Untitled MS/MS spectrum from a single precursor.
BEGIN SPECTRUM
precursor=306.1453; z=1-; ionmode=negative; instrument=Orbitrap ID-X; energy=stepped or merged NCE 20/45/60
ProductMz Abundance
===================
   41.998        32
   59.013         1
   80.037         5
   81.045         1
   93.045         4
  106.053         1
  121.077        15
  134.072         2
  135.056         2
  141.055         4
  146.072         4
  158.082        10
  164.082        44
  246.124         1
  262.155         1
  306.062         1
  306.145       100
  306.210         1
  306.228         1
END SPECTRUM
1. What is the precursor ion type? [M-H]-
2. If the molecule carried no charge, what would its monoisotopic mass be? 307.1532
3. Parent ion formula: C15H20N3O4-
4. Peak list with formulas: 164.082 C8H10N3O-; 121.077 C7H9N2-; 41.998 CNO-
5. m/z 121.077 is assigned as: C7H9N2-
6. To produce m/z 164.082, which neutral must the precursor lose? C7H10O3
7. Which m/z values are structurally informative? 41.998 = cyanate
8. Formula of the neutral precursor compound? C15H21N3O4
9. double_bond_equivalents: 7
10. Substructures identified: carboxylic acid; amide; imidazole
11. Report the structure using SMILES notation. O=C(O)CC1(NC(=O)C2CCc3cncn3C2)CCCOC1
